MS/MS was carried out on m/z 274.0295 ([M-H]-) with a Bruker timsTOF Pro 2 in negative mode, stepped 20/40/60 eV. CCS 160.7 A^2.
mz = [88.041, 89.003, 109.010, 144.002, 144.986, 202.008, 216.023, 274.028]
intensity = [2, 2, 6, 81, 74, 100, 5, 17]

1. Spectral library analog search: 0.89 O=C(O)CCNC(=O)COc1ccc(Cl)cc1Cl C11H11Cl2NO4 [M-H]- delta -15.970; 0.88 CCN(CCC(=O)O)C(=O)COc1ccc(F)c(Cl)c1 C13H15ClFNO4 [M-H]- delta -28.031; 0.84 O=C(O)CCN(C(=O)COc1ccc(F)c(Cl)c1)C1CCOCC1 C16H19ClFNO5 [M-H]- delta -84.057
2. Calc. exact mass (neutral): 275.0361
3. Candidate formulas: C12H6F5NO (-0.6 ppm), C12H7ClFN5 (-2.3 ppm), C11H11ClFNO4 (+2.6 ppm); 43 CHNOPSFCl formulas within 10 ppm
4. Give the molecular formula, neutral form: C11H11ClFNO4
5. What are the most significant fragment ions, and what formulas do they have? 202.008 C8H6ClFNO2-, 144.986 C6H3ClFO-, 109.010 C6H2FO-
6. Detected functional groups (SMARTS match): carboxylic acid; amide; benzene ring; aryl fluoride; aryl chloride
7. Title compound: 3-[2-(3-chloro-4-fluorophenoxy)acetamido]propanoic acid
8. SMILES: O=C(O)CCNC(=O)COc1ccc(F)c(Cl)c1
